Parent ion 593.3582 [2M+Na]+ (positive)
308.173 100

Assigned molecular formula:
C17H23N3O
Instrument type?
Bruker timsTOF Pro 2
CE:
20 eV
CCS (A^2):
242.6
